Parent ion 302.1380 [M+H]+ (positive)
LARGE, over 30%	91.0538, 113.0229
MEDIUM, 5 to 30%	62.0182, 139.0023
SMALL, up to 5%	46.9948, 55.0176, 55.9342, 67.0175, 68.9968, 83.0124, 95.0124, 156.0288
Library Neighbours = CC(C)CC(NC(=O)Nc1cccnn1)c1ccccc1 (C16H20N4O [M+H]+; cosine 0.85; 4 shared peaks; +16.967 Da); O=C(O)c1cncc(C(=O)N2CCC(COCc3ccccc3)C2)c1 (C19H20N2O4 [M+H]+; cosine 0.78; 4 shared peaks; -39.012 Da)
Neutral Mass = 301.1314
Formula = C17H19NO4
Groups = amide, benzene ring
Smiles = CCOc1coc(C(=O)NCCCc2ccccc2)cc1=O
Instrument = Orbitrap ID-X
Collision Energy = 60% (normalized)
